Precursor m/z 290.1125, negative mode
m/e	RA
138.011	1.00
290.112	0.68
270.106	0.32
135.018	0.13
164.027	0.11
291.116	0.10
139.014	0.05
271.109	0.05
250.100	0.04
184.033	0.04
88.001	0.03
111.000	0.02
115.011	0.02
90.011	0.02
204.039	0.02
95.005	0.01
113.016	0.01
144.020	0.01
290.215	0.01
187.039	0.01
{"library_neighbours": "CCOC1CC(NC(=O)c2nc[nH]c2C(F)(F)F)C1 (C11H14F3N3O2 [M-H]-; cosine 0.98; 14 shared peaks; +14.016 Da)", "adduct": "[M-H]-", "candidate_formulas": "C13H20F2NO2P (-0.7 ppm), C12H16F3N3O2 (+1.1 ppm), C18H14FN3 (+8.9 ppm); 23 CHNOPSFCl formulas within 10 ppm", "formula": "C12H16F3N3O2", "fragments": "270.106 C12H14F2N3O2-, 138.011 C5HFN3O-, 135.018 C4H2F3N2-", "rdbe": "5", "smiles": "CC(C)OC1CC(NC(=O)c2nc[nH]c2C(F)(F)F)C1", "instrument": "Bruker timsTOF Pro 2", "collision_energy": "20/40/60 eV combined", "ccs": "170.7"}
